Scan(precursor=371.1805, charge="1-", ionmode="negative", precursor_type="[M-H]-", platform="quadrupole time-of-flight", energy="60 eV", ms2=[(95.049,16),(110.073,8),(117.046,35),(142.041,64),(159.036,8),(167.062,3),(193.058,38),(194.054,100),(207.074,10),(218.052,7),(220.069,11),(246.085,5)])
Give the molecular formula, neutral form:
C19H22F2N6
Give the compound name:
2-(difluoromethyl)-N-[1-(1,3-dimethyl-1H-pyrazol-5-yl)piperidin-3-yl]quinazolin-4-amine
Output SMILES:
c1(N2CCCC(Nc3nc(C(F)F)nc4ccccc34)C2)cc(C)nn1C
